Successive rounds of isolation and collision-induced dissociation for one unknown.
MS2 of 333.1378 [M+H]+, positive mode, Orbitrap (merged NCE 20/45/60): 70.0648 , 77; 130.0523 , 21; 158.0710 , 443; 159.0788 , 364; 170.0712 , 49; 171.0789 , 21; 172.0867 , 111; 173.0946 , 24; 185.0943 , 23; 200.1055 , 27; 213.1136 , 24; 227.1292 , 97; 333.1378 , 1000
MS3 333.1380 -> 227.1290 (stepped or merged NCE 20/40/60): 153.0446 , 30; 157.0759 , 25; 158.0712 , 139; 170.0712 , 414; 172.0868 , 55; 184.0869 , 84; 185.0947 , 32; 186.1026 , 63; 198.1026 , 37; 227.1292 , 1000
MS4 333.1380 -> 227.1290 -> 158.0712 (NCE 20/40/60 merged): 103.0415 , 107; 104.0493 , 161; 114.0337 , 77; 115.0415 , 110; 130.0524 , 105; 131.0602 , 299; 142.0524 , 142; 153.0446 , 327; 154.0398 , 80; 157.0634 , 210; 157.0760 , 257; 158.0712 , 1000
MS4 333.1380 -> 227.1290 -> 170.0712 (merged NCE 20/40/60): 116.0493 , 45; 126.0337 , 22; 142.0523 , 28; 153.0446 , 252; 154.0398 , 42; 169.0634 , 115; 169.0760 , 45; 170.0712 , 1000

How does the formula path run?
C16H21N4O2S+ -(C3H6O2S)-> C13H15N4+ -(C4H7N)-> C9H8N3+
C16H21N4O2S+ -(C3H6O2S)-> C13H15N4+ -(C3H7N)-> C10H8N3+
1. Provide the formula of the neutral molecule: C16H20N4O2S
2. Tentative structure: CN(C1CCN(c2ncnc3ccccc23)C1)S(=O)(=O)C1CC1
